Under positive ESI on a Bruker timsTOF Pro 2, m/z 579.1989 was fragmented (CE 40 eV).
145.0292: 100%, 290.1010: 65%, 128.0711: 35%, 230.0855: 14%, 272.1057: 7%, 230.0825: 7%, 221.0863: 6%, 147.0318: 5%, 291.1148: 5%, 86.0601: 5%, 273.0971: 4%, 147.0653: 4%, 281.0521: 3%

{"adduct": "[2M+H]+", "formula": "C15H15NO5", "groups": "carboxylic acid, amide, benzene ring, morpholine, furan", "smiles": "C(=O)(O)CC1CN(C(=O)c2coc3ccccc23)CCO1"}
